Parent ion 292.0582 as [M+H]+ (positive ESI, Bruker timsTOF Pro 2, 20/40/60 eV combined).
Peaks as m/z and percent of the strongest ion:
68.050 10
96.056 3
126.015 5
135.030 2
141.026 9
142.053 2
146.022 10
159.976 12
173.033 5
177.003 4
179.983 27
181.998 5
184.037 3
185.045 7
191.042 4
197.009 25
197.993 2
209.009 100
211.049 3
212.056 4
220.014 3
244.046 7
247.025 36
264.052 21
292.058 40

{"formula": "C10H9ClF3N5", "smiles": "FC(F)(F)c1cnc(NCCc2c[nH]nn2)c(Cl)c1"}
